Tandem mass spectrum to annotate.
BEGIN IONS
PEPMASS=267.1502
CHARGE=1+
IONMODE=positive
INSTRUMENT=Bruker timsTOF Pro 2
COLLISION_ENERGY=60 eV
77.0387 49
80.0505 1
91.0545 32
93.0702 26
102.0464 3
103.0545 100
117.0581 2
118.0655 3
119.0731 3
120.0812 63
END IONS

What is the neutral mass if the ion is [M+H]+? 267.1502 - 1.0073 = 266.1429 Da.
Of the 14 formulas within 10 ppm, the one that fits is C17H18N2O (+3.8 ppm, RDBE 10).
Working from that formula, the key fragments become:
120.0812 C8H10N+, loss of C9H9NO; phenylalanine immonium
103.0545 C8H7+, loss of C9H12N2O
93.0702 C7H9+, loss of C10H10N2O
91.0545 C7H7+, loss of C10H12N2O; benzyl/tropylium
77.0387 C6H5+, loss of C11H14N2O; phenyl
Bond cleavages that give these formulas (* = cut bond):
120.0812 *C(N)Cc1ccccc1
93.0702 *Cc1ccccc1
91.0545 *Cc1ccccc1
77.0387 *c1ccccc1
The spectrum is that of (2S)-2-amino-1-(2,3-dihydro-1H-isoindol-2-yl)-3-phenylpropan-1-one, C17H18N2O, SMILES NC(Cc1ccccc1)C(=O)N1Cc2ccccc2C1.
